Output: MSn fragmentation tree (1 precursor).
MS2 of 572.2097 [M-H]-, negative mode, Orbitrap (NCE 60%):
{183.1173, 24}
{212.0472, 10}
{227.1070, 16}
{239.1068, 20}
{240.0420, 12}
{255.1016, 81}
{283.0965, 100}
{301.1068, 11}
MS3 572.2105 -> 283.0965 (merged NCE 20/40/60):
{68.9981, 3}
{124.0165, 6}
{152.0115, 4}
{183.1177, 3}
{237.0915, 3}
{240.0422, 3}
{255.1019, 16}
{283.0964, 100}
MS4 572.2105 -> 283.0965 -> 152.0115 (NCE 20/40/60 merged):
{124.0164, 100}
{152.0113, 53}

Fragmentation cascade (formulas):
C33H34NO6S- -(C16H19NO2S)-> C17H15O4- -(C10H11)-> C7H4O4-
Formula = C33H35NO6S
Class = Benzene and substituted derivatives / Anilides
Smiles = CC(C)c1ccccc1Cc1cc(C(=O)Nc2ccc(S(=O)(=O)c3ccccc3C(C)(C)C)cc2)c(O)c(O)c1O
Name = TW-37
